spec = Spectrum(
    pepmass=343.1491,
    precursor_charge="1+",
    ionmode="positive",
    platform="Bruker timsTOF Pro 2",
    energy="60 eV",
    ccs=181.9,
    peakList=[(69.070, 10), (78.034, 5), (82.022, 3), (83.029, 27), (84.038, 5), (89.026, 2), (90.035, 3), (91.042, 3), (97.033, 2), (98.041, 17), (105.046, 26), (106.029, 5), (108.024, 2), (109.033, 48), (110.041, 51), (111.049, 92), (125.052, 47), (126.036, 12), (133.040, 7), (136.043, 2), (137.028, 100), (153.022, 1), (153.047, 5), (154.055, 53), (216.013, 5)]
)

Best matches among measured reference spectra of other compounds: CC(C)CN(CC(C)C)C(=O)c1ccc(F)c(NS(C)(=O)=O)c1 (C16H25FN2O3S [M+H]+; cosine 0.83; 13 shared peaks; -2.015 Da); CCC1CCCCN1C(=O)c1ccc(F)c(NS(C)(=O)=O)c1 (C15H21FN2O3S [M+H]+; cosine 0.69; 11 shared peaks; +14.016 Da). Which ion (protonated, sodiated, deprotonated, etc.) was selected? [M+H]+. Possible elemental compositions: C16H23FN2O3S (+1.4 ppm), C13H28Cl2N4S (+1.9 ppm), C21H20F2O2 (-3.8 ppm), C16H23F5S (-6.5 ppm), C14H27ClO7 (-7.9 ppm); 64 CHNOPSFCl formulas within 10 ppm. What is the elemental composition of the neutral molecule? C16H23FN2O3S. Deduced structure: CC1(NC(=O)c2ccc(F)c(NS(C)(=O)=O)c2)CCCCCC1. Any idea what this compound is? 4-fluoro-3-methanesulfonamido-N-(1-methylcycloheptyl)benzamide.
